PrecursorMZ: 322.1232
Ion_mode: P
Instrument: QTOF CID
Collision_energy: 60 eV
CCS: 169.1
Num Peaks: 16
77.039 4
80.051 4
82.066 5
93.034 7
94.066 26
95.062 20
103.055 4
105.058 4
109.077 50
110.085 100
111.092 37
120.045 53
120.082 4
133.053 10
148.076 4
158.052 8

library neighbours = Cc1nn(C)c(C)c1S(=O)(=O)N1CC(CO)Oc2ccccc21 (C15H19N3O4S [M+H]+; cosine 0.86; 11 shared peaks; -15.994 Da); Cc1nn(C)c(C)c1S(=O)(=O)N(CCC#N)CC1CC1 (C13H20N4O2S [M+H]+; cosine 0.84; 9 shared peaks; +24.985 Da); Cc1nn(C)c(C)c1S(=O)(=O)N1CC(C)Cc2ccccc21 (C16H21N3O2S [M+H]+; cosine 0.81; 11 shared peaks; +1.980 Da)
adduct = [M+H]+
neutral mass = 321.1147
formula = C15H19N3O3S
fragments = 120.045 C7H6NO+, 111.092 C6H11N2+, 110.085 C6H10N2+, 109.077 C6H9N2+, 94.066 C6H8N+
diagnostic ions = 77.039 = phenyl
smiles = Cc1nn(C)c(C)c1S(=O)(=O)N1CC(C)Oc2ccccc21
